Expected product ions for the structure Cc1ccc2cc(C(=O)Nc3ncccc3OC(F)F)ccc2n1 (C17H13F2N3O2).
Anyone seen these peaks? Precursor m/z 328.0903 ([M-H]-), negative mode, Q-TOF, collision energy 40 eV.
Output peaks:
278.0938:45 C16H12N3O2-; 260.0828:41 C16H10N3O-; 251.0812:5; 207.0934:34; 167.0622:7; 135.0204:100 C6H3N2O2-
119.0252:23 C6H3N2O-
